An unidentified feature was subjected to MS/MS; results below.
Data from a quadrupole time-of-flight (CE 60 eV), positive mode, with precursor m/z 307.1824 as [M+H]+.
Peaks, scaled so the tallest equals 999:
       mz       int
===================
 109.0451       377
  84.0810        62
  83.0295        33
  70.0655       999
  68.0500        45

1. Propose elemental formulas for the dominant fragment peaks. 109.0451 C7H6F+; 84.0810 C5H10N+; 70.0655 C4H8N+
2. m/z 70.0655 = C4H8N+
3. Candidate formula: C17H23FN2O2
4. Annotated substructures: amide, secondary amine, benzene ring, piperidine, pyrrolidine, aryl fluoride
5. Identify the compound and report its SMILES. O=C(C1CCCN1)N1CCC(OCc2ccccc2F)CC1
